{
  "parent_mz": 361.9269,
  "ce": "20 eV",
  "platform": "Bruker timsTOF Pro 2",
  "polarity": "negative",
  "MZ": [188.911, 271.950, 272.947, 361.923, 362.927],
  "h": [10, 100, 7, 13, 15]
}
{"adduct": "[M-H]-", "formula": "C12H11BrClNO3S", "smiles": "O=C(NC1(C(=O)O)CCSC1)c1ccc(Br)cc1Cl"}
